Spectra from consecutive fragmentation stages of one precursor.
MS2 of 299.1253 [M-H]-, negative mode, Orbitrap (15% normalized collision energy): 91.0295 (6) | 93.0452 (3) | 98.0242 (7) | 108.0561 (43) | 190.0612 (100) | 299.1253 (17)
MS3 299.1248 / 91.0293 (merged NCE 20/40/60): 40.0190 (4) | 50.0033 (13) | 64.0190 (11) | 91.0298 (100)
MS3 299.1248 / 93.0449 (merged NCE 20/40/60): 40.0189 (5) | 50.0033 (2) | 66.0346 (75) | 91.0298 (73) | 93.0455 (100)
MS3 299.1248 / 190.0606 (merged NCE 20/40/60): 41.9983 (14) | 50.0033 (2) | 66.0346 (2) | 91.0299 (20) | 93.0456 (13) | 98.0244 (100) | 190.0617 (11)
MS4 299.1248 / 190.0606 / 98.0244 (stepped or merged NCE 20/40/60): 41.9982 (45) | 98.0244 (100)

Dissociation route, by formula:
C14H15N6O2-, minus C9H12N4O2 gives C5H3N2-
C14H15N6O2-, minus C9H10N4O2 gives C5H5N2-
- Molecular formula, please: C14H16N6O2
- Annotation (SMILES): O=C(CCC(=O)NN=Cc1ccc[nH]1)NN=Cc1ccc[nH]1
